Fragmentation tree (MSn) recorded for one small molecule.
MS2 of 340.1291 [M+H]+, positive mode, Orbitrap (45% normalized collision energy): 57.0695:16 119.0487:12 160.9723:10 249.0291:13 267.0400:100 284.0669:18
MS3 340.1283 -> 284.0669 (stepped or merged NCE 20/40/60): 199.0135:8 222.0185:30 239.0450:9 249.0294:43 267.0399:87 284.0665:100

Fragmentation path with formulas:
C18H18N3O4+ -(C4H8)-> C14H10N3O4+
Empirical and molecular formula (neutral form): C18H17N3O4
Best-matching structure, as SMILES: COC(=O)c1ccc(Cn2nc(C3CC3)n(-c3ccccc3)c2=O)o1
